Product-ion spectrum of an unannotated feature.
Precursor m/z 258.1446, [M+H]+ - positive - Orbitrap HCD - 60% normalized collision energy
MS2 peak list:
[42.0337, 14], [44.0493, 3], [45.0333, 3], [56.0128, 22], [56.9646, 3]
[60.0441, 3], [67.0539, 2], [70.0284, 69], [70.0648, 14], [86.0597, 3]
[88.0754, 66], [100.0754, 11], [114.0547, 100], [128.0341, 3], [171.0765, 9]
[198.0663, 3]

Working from [M+H]+: M = 258.1446 - 1.0073 = 257.1373 Da.
Entry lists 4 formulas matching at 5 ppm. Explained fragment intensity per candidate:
C9H21F2N3OS -0.1 ppm, 39%
C11H19N3O4 -0.9 ppm, 98%
C6H20ClN7O2 +2.4 ppm, 23%
C12H20FN3S +4.4 ppm, 10%
C11H19N3O4 explains m/z 114.0547 as C5H8NO2+, a fragment for which C9H21F2N3OS has no subformula.
Final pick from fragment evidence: C11H19N3O4, at -0.9 ppm, RDBE 4.
Going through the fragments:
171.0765 C7H11N2O3+, loss of morpholine (C4H9NO)
114.0547 C5H8NO2+, loss of C6H12N2O2
100.0754 C5H10NO+, loss of C6H10N2O3; methylene-morpholinium
88.0754 C4H10NO+, loss of C7H10N2O3
86.0597 C4H8NO+, loss of C7H12N2O3
70.0648 C4H8N+, loss of C7H12N2O4
70.0284 C3H4NO+, loss of C8H16N2O3
56.0128 C2H2NO+, loss of C9H18N2O3
42.0337 C2H4N+, loss of C9H16N2O4
The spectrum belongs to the C11H19N3O4 compound O=C(CNC(=O)N1CCOCC1)N1CCOCC1.
